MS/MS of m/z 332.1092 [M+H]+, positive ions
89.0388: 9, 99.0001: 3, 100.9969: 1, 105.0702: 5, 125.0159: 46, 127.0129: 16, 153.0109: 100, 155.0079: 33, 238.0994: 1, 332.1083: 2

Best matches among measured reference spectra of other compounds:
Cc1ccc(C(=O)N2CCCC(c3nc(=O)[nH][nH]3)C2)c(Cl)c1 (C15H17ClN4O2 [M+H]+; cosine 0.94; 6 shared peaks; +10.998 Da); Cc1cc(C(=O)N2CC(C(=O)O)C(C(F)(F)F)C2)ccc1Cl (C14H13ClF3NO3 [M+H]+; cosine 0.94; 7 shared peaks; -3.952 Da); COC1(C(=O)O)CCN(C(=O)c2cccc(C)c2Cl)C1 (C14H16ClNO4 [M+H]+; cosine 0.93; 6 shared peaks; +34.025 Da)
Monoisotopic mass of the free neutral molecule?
331.1009
Formula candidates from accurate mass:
C12H17N3O8 (+1.1 ppm), C15H22ClNO3S (+3.1 ppm), C14H22NO4PS (+3.6 ppm), C9H20F2N5O2PS (-7.3 ppm), C10H20ClF2N5OS (-7.8 ppm); 64 CHNOPSFCl formulas within 10 ppm
Provide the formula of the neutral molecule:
C15H22ClNO3S
Are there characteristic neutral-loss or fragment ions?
125.0159 = chlorobenzyl
Structure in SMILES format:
CCN(C(=O)c1ccc(Cl)cc1C)C(C)CS(=O)(=O)CC
Instrument:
Bruker timsTOF Pro 2
Collision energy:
20/40/60 eV combined
Collision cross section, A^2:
171.7
